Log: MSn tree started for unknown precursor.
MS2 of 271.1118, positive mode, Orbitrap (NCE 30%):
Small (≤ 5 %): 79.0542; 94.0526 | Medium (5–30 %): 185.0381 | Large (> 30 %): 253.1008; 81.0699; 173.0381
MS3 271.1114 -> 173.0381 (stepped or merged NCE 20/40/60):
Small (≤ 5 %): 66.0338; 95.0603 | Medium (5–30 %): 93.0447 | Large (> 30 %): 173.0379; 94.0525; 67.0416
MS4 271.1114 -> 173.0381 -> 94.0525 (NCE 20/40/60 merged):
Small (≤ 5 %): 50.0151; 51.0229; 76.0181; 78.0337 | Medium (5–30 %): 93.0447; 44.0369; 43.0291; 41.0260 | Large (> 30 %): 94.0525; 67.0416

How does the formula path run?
C12H19N2O3S+ -(C6H10O)-> C6H9N2O2S+ -(CH3O2S)-> C5H6N2+
1. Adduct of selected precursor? [M+H]+
2. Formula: C12H18N2O3S
3. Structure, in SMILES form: CS(=O)(=O)c1ccc(NCC2(O)CCCC2)nc1
